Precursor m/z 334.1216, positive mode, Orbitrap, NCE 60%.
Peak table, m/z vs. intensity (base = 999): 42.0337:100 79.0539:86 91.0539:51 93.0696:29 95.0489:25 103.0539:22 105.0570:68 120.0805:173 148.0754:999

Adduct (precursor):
[M+H]+
What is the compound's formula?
C16H19N3O3S
What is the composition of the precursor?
C16H20N3O3S+
Structure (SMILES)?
CCOC(=O)c1sc(NC(=O)c2ccc(N(C)C)cc2)nc1C
